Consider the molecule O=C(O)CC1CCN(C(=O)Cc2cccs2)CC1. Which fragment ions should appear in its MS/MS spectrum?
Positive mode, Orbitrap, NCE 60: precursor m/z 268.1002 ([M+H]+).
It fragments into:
[82.065, 100], [97.010, 63], [81.070, 51], [85.064, 44], [79.054, 19], [67.054, 17], [83.049, 11], [126.091, 10],
[43.018, 7], [144.102, 7], [95.049, 7], [124.075, 5], [53.038, 5], [96.080, 4], [128.070, 4], [55.054, 4]
